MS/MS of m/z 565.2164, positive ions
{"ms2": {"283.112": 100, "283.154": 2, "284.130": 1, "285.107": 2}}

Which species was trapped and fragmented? [2M+H]+. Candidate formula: C13H18N2O3S. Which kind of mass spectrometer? Bruker timsTOF Pro 2. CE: 20 eV. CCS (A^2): 222.4.
